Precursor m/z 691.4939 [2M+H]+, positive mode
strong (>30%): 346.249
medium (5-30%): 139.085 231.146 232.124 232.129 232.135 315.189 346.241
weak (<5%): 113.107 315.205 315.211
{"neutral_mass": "345.2416", "formula": "C20H31N3O2", "smiles": "CNC1CCCN(C(=O)c2ccc(CN3CC(C)OC(C)C3)cc2)C1", "instrument": "Bruker timsTOF Pro 2", "collision_energy": "20/40/60 eV combined"}
